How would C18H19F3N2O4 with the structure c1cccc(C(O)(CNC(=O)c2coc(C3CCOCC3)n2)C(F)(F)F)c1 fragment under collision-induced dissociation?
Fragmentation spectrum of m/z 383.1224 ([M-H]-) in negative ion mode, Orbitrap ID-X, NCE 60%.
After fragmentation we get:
over 30%	41.9981; 67.0297; 68.9953; 109.0039; 144.0450; 152.0711; 160.0399
5 to 30%	157.0528
